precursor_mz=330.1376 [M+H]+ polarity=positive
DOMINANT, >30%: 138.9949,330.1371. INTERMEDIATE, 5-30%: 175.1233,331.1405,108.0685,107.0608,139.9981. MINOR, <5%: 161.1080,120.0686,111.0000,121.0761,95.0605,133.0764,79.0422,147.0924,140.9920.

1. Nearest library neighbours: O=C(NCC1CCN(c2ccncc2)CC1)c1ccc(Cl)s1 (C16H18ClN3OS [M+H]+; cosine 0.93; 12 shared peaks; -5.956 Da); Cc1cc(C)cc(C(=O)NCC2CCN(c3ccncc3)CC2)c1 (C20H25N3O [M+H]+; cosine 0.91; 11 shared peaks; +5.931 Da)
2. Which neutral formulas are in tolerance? C16H25ClNO2P (-2.5 ppm), C18H20ClN3O (+2.5 ppm), C13H26ClFNO3P (-6.0 ppm), C13H17F6N3 (-7.1 ppm), C14H24N3O2PS (-7.2 ppm); 45 CHNOPSFCl formulas within 10 ppm
3. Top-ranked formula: C18H20ClN3O
4. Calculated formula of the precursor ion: C18H21ClN3O+
5. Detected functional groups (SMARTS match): amide; benzene ring; pyridine; piperidine; aryl chloride
6. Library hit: 2-chloro-N-{[1-(pyridin-4-yl)piperidin-4-yl]methyl}benzamide
7. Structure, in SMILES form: c1(Cl)ccccc1C(=O)NCC1CCN(c2ccncc2)CC1
8. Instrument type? Bruker timsTOF Pro 2
9. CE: 40 eV
10. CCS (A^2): 182.3
